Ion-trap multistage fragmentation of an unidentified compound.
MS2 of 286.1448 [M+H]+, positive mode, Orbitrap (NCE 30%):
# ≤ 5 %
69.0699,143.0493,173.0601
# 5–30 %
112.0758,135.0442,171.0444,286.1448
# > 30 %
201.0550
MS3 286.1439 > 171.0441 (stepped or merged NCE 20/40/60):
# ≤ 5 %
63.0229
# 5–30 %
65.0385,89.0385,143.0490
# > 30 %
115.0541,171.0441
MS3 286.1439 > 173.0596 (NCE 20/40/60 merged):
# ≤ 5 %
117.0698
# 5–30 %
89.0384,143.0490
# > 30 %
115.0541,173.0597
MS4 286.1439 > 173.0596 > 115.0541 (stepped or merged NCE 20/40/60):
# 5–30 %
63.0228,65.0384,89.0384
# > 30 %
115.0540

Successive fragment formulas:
C17H20NO3+ -(C6H13NO)-> C11H7O2+
C17H20NO3+ -(C6H11NO)-> C11H9O2+ -(C2H2O2)-> C9H7+
Formula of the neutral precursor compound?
C17H19NO3
NP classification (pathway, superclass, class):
Alkaloids / Lysine alkaloids / Piperidine alkaloids
State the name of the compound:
piperine
Inferred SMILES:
O=C(C=CC=Cc1ccc2c(c1)OCO2)N1CCCCC1
Typical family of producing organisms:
Piperaceae
